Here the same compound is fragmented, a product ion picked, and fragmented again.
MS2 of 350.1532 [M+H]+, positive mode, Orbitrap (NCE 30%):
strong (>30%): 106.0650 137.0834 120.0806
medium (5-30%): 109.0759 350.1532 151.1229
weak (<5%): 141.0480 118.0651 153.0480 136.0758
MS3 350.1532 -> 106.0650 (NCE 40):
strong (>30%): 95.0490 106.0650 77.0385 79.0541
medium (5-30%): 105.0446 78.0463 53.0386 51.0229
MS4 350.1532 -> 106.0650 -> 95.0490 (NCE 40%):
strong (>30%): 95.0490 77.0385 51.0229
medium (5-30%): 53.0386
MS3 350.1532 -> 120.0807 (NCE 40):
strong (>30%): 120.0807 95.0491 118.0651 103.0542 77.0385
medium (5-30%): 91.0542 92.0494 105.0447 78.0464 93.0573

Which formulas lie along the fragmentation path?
C17H24N3O3S+ -(C10H16N2O3S)-> C7H8N+
C17H24N3O3S+ -(C9H14N2O3S)-> C8H10N+
{"formula": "C17H23N3O3S", "smiles": "C(O)CN(c1ccccc1)S(=O)(=O)c1cn(C)nc1C1CCCC1"}
